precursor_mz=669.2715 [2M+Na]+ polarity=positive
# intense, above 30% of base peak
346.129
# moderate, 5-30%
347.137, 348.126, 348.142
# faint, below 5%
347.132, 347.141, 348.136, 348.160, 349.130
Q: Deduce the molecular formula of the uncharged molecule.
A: C16H22ClN3O2
Q: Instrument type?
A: Bruker timsTOF Pro 2
Q: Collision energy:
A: 20 eV
